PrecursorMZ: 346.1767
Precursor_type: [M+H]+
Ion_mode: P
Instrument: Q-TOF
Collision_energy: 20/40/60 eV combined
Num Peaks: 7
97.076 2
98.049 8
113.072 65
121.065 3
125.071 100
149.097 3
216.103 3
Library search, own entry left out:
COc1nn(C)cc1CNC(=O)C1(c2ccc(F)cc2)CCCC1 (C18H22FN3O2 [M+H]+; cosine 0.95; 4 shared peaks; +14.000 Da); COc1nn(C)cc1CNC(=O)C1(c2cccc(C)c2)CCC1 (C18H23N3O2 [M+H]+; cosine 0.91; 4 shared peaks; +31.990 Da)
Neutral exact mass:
345.1689
Which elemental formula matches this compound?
C18H23N3O4
Major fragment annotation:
149.097 C10H13O+; 125.071 C6H9N2O+; 113.072 C5H9N2O+; 98.049 C4H6N2O+
Q: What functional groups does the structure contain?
amide; alcohol; methoxy; benzene ring; pyrazole
Proposed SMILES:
N(Cc1cn(C)nc1OC)C(=O)C1(c2ccc(OC)cc2)CC(O)C1
